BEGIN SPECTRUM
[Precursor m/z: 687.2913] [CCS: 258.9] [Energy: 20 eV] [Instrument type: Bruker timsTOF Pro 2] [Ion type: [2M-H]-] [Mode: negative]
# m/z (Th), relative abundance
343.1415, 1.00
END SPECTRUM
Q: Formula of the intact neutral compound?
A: C17H20N4O4
Q: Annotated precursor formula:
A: C34H39N8O8-
Q: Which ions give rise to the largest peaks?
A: 343.1415 C17H19N4O4-
